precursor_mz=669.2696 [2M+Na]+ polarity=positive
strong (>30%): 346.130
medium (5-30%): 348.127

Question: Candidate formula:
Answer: C16H22ClN3O2
Question: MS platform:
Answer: Bruker timsTOF Pro 2
Question: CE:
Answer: 40 eV
Question: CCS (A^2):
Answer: 262.8
